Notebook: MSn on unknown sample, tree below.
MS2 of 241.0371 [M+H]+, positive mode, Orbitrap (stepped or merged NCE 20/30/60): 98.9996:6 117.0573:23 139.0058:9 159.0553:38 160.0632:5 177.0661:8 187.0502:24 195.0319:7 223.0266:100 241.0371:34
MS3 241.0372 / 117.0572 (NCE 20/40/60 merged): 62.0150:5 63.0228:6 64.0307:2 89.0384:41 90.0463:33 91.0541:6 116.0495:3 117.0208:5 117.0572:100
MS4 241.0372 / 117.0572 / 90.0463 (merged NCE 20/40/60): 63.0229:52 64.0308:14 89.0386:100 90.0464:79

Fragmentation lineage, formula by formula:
C10H10ClN2O3+, minus C2H3ClNO3 gives C8H7N+, minus CHN gives C7H6+
FORMULA: C10H9ClN2O3
SMILES: C1(=O)NCCN1c1cc(C(=O)O)ccc1Cl
NAME: 4-chloro-3-(2-oxoimidazolidin-1-yl)benzoic acid
